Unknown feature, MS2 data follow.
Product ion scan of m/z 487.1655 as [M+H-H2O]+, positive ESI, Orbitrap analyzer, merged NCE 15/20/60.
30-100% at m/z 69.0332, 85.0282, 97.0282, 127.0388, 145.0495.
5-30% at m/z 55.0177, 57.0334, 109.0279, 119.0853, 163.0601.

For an [M+H-H2O]+ ion, the uncharged species has mass 487.1655 + 17.0033 = 504.1688 Da.
Q: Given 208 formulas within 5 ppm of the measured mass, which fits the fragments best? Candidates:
C16H28N10O5S2 +0.5 ppm, 100%
C18H32O16 -0.5 ppm, 100%
C23H25F5N2O5 +0.8 ppm, 100%
Fragment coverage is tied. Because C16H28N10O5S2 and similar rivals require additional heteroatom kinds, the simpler C18H32O16 is chosen (-0.5 ppm; RDBE 3).
So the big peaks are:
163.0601 C6H11O5+, loss of C12H20O10
145.0495 C6H9O4+, loss of C12H22O11
127.0388 C6H7O3+, loss of C12H24O12
97.0282 C5H5O2+, loss of C13H26O13
85.0282 C4H5O2+, loss of C14H26O13
69.0332 C4H5O+, loss of C14H26O14
55.0177 C3H3O+, loss of C15H28O14
Class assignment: Organooxygen compounds / Carbohydrates and carbohydrate conjugates
We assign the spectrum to Melezitose, formula C18H32O16, SMILES OCC1OC(OC2C(O)C(CO)OC2(CO)OC2OC(CO)C(O)C(O)C2O)C(O)C(O)C1O.
